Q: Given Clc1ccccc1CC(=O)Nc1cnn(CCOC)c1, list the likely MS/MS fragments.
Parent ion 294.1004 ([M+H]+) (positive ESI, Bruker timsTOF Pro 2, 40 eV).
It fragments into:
83.061:9 84.056:3 89.039:2 110.072:6 125.016:100 236.059:3
Ion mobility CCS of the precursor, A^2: 170.8
